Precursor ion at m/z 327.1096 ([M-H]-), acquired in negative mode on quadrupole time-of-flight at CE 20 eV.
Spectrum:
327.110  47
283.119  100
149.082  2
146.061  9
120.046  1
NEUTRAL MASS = 328.1172
FORMULA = C16H16N4O4
FRAGMENTS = 283.119 C15H15N4O2-, 146.061 C9H8NO-
RDBE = 11
NAME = 4-{[1-(1-methyl-1H-pyrazol-4-yl)-2-oxopyrrolidin-3-yl]carbamoyl}benzoic acid
SMILES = Cn1cc(N2CCC(NC(=O)c3ccc(C(=O)O)cc3)C2=O)cn1
